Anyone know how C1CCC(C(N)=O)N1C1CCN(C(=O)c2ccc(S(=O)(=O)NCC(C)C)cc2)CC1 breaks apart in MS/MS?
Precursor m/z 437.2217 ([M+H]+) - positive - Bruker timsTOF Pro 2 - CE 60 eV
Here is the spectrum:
m/z|Relative intensity|annotation
77.0389|22|C6H5+
92.0499|39|C6H6N+
93.0340|23|C6H5O+
105.0338|111|C7H5O+
105.0573|38|C7H7N+
110.0971|318|C7H12N+
120.0448|173|C7H6NO+
121.0298|217|
169.0200|50|
176.1078|999|C11H14NO+
184.0068|47|C7H6NO3S+
240.0698|634|C11H14NO3S+
